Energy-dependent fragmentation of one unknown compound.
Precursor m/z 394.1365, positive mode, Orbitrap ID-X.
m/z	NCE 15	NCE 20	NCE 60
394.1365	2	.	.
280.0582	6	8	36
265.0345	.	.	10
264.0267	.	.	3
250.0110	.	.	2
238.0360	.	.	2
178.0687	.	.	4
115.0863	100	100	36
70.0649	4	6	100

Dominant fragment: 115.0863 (C5H11N2O+) at low energy, 70.0649 (C4H8N+) at high energy.
Ionized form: [M+H]+. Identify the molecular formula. C17H23N5O2S2. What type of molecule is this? Organic acids and derivatives > Carboxylic acids and derivatives > Amino acids, peptides, and analogues. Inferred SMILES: Cc1nc(NC(=O)N2CCCC2C(N)=O)sc1-c1csc(C(C)(C)C)n1. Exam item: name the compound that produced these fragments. A66.
